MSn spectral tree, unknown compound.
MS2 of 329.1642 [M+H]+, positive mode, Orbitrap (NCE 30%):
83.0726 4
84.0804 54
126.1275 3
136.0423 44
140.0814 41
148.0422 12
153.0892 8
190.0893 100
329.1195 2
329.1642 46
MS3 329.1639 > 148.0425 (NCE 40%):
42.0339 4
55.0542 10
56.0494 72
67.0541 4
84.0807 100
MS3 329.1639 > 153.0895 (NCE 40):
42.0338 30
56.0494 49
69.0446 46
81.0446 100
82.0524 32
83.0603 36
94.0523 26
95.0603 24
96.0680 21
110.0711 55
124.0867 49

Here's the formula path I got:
C14H25N4O3S+ -(C9H15N3O)-> C5H10NO2S+
C14H25N4O3S+ -(C7H14NO2S)-> C7H11N3O+
{"formula": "C14H24N4O3S", "smiles": "CCCS(=O)(=O)N1CCCC(Oc2nccnc2N(C)C)C1"}
